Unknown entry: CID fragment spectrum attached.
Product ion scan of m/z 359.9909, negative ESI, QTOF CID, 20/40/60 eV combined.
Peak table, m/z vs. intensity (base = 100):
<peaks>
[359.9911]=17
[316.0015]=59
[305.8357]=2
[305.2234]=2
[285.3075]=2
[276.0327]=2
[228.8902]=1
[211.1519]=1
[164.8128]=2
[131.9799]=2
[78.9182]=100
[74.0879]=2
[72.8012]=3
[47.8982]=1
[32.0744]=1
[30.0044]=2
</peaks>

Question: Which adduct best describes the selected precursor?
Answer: [M-H]-
Question: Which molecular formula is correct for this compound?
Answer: C13H16BrNO4S
Question: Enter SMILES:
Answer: CC1CCC(C(=O)O)CN1S(=O)(=O)c1ccccc1Br
Question: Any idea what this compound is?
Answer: 1-(2-bromobenzenesulfonyl)-6-methylpiperidine-3-carboxylic acid
